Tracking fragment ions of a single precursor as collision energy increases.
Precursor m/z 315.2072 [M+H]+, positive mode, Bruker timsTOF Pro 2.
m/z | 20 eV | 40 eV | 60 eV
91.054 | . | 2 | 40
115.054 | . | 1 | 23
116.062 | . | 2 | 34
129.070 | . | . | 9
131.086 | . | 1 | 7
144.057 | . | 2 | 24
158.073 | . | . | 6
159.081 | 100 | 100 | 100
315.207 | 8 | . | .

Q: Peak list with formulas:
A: 159.081 C11H11O+, 144.057 C10H8O+, 116.062 C9H8+, 115.054 C9H7+, 91.054 C7H7+
Q: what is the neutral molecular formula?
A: C19H26N2O2
Q: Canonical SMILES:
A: CNC(=O)CC1CCN(Cc2cc3cc(C)c(C)cc3o2)CC1
